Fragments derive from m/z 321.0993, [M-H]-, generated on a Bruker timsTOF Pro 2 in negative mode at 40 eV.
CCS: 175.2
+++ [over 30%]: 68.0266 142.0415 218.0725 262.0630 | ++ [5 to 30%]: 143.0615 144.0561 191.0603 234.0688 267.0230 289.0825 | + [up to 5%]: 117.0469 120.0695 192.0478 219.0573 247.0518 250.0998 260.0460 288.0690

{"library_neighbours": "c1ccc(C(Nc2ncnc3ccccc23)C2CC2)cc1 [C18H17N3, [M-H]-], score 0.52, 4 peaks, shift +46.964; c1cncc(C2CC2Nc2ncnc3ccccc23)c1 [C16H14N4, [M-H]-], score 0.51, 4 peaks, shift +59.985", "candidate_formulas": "C17H14N4O3 (0.0 ppm), C9H15F5N4O3 (+0.5 ppm), C10H20F2O9 (-3.0 ppm), C12H22F4OS2 (+5.5 ppm), C10H22F3N2O2PS (-8.1 ppm); 64 CHNOPSFCl formulas within 10 ppm", "formula": "C17H14N4O3", "rdbe": "13", "smiles": "c1ncn(-c2cccc(C(=O)Nc3ccccc3C(=O)OC)c2)n1"}
